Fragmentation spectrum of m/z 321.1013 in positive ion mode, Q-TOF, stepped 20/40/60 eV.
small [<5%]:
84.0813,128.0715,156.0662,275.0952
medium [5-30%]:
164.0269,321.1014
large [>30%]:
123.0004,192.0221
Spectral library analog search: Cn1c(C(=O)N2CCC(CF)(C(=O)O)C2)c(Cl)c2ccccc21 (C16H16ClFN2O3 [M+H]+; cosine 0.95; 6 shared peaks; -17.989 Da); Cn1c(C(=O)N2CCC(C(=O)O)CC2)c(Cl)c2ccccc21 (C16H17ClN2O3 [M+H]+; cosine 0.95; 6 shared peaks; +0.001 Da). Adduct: [M+H]+. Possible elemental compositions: C14H13F5N2O (-2.4 ppm), C16H17ClN2O3 (+3.9 ppm), C19H13FN2O2 (-6.5 ppm), C10H15F2N6O2P (-6.9 ppm); 71 CHNOPSFCl formulas within 10 ppm. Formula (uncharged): C16H17ClN2O3. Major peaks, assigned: 192.0221 C10H7ClNO+, 164.0269 C9H7ClN+. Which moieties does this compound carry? carboxylic acid, amide, benzene ring, indole, pyrrolidine, aryl chloride. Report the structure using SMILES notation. Cn1c(C(=O)N2CCC(C)(C(=O)O)C2)c(Cl)c2ccccc21. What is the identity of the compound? 1-(3-chloro-1-methyl-1H-indole-2-carbonyl)-3-methylpyrrolidine-3-carboxylic acid.
